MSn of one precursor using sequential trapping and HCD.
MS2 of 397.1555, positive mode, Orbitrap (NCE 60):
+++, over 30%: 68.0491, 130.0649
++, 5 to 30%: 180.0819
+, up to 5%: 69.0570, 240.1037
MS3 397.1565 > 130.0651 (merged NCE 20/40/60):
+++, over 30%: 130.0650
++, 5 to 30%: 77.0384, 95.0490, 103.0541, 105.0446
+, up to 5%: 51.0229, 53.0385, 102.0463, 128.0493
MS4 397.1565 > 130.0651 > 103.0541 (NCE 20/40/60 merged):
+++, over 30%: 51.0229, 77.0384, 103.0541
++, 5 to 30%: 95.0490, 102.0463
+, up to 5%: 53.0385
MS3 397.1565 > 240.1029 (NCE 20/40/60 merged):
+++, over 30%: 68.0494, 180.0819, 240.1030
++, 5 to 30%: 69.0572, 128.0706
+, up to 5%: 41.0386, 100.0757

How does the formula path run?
C22H22FN2O4+ -(C13H14FNO4)-> C9H8N+ -(CHN)-> C8H7+
C22H22FN2O4+ -(C10H7NO)-> C12H15FNO3+
Adduct: [M+H]+
Formula: C22H21FN2O4
Smiles: COC(=O)C1CC(Oc2ccccc2F)CN1C(=O)Cc1c[nH]c2ccccc12
